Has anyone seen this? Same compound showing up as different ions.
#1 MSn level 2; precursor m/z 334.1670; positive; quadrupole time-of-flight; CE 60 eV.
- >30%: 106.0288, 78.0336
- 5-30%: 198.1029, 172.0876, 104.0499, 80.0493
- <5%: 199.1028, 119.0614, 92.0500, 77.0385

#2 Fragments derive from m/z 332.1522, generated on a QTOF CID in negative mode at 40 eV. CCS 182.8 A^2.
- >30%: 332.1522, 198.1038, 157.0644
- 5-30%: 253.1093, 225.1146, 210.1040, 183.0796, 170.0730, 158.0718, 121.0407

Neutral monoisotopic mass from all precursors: 333.1597 from 334.1670 as [M+H]+, 333.1595 from 332.1522 as [M-H]-.
Give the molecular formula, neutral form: C19H19N5O. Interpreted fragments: from the [M+H]+ precursor, 198.1029 C12H12N3+; 172.0876 C10H10N3+; 106.0288 C6H4NO+; 80.0493 C5H6N+; 78.0336 C5H4N+. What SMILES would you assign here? O=C(c1ccncc1)N1CCCC(c2nc(-c3ccccc3)n[nH]2)C1.
